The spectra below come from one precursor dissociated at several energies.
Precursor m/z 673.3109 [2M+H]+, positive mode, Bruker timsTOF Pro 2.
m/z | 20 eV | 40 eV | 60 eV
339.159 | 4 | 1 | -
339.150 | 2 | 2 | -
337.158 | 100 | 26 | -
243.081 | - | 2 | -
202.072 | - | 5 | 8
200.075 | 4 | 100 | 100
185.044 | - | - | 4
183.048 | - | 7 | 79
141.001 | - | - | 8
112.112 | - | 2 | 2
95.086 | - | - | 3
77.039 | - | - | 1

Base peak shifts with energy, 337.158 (C17H25N2O3S+) first, then 200.075 (C9H14NO2S+) at the top of the ramp.
Question: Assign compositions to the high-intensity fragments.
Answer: 337.158 C17H25N2O3S+, 200.075 C9H14NO2S+, 183.048 C9H11O2S+
Question: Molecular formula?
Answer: C17H24N2O3S
Question: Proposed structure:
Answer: C12CCC(C1)CC2NC(=O)NCCCS(=O)(=O)c1ccccc1
Question: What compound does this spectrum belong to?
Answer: 1-[3-(benzenesulfonyl)propyl]-3-{bicyclo[2.2.1]heptan-2-yl}urea
